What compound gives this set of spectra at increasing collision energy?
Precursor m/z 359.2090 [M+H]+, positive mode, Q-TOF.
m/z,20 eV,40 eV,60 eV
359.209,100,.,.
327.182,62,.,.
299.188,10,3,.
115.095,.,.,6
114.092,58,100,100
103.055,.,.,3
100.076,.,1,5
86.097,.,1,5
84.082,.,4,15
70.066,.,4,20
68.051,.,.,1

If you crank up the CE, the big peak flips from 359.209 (C19H27N4O3+) to 114.092 (C6H12NO+).
FRAGMENTS	327.182 C18H23N4O2+; 299.188 C17H23N4O+; 114.092 C6H12NO+; 84.082 C5H10N+; 70.066 C4H8N+
FORMULA	C19H26N4O3
SMILES	COC(C)(C(=O)Nc1cnn(CCN2CCOCC2)c1)c1ccccc1
